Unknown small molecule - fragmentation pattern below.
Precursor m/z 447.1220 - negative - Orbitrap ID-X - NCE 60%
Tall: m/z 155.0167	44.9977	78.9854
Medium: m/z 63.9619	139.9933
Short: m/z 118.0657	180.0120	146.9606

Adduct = [M+HCOO]-
Formula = C20H22N2O5S
Smiles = COc1ccc(S(C)(=O)=O)cc1C(=O)NC1CCN(Cc2ccccc2)C1=O
